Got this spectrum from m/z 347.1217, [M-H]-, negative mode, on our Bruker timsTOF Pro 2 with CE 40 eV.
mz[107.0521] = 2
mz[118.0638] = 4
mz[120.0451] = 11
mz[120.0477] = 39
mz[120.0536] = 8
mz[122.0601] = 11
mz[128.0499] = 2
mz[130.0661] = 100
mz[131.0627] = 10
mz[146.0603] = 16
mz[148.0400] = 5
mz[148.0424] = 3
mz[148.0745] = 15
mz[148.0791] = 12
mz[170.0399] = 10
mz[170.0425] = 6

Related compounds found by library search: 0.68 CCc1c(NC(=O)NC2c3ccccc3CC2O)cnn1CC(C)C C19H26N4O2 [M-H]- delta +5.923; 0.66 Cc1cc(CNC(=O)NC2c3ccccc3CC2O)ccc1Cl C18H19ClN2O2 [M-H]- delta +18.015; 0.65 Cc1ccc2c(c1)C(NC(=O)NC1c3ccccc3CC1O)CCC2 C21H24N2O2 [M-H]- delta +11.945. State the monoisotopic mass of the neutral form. 348.1285. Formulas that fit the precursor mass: C19H22FO3P (-0.2 ppm), C18H18F2N2O3 (+1.2 ppm), C11H26FN2O5PS (+1.6 ppm), C21H20N2OS (-1.9 ppm), C16H15F3N6 (-5.9 ppm); 84 CHNOPSFCl formulas within 10 ppm. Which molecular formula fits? C18H18F2N2O3. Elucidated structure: O=C(NCc1cccc(OC(F)F)c1)NC1c2ccccc2CC1O.
